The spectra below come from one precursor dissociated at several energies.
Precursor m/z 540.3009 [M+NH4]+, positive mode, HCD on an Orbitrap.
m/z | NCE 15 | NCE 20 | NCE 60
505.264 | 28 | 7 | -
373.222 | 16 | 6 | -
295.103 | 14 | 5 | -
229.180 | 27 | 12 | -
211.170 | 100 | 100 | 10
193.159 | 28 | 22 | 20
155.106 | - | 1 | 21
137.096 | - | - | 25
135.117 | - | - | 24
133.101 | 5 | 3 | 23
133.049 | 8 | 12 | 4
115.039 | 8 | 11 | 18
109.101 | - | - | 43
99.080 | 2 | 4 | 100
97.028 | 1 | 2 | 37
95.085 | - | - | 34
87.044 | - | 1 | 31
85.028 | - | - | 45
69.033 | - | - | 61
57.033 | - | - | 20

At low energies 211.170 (C13H23O2+) dominates the spectrum; 99.080 (C6H11O+) does so at high energies.
- Molecular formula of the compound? C24H42O12
- What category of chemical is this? Organic oxygen compounds > Organooxygen compounds > Carbohydrates and carbohydrate conjugates
- Translate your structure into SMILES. CC1CCC2(O1)C(C)(C)CC(OC1OC(COC3OCC(O)(CO)C3O)C(O)C(O)C1O)CC2(C)O
